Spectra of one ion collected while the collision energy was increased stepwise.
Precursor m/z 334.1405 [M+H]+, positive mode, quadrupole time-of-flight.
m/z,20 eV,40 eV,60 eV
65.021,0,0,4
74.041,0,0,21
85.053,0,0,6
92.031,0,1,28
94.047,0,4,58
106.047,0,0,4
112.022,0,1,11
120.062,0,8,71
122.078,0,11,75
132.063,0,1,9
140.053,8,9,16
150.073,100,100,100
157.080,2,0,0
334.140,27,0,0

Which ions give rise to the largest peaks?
150.073 C6H10F2NO+, 140.053 C7H10NS+, 122.078 C5H10F2N+, 120.062 C5H8F2N+, 112.022 C5H6NS+, 94.047 C3H6F2N+, 92.031 C3H4F2N+, 74.041 C3H5FN+
Which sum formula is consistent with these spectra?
C14H21F2N3O2S
Inferred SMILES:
C1COCC(C(=O)NC(CC)c2nc(C)cs2)N1CC(F)F
